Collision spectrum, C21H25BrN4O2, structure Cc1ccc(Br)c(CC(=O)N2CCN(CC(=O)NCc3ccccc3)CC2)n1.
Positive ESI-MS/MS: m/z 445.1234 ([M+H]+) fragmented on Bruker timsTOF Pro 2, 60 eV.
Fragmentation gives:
70.066 10
77.039 2
78.046 3
84.068 4
91.054 8
99.092 59
104.050 17
105.058 65
156.965 2
183.976 100
210.988 4
211.971 18
212.982 7
255.012 4
Ion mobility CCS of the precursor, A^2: 198.5
